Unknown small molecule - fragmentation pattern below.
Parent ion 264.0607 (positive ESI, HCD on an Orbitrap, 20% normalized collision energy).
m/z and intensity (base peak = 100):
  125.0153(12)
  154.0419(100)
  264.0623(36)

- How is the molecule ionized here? [M+H]+
- Main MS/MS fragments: 154.0419 C8H9ClN+, 125.0153 C7H6Cl+
- Annotation, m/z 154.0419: C8H9ClN+
- The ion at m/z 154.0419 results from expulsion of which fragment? C6H6S
- Suggest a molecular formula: C14H14ClNS
- What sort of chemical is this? Thienopyridines
- Which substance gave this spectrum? ticlopidine
- Predicted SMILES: Clc1ccccc1CN1CCc2sccc2C1
